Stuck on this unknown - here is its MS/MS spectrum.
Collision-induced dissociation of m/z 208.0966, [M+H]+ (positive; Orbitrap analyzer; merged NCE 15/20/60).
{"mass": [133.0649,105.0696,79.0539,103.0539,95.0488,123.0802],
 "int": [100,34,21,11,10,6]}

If [M+H]+ is correct, the neutral compound is 208.0966 - 1.0073 = 207.0893 Da.
A 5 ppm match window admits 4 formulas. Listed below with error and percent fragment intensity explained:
C9H15F2NS 0.0 ppm, 12%
C11H13NO3 -1.1 ppm, 100%
C6H14ClN5O +3.1 ppm, 55%
C5H14N5O2P +3.9 ppm, 100%
Parsimony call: C11H13NO3 (-1.1 ppm, RDBE 6) beats C5H14N5O2P, which covers the fragments equally but needs more heteroatom kinds.
Top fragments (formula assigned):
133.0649 C9H9O+, loss of glycine (C2H5NO2)
105.0696 C8H9+, loss of C3H5NO3
103.0539 C8H7+, loss of C3H7NO3
Q: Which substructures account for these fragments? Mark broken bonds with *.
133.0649 *C(=O)c1ccc(C)c(C)c1
105.0696 *c1ccc(C)c(C)c1
103.0539 *c1ccc(C)c(C)c1
Confirmed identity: 3,4-Dimethylhippuric acid, C11H13NO3, Cc1ccc(C(=O)NCC(=O)O)cc1C
